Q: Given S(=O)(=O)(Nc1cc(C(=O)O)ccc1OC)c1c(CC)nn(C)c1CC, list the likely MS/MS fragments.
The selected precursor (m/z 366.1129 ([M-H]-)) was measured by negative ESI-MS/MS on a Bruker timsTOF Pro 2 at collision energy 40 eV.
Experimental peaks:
201.070=1.000 199.055=0.986 135.092=0.706 227.120=0.492 106.030=0.457 137.108=0.408 151.028=0.373 150.019=0.364 107.038=0.234 200.063=0.192 164.039=0.150 243.140=0.145 258.089=0.138 121.053=0.134 351.089=0.096 307.100=0.092 271.108=0.080 216.082=0.077 163.033=0.071 182.052=0.071
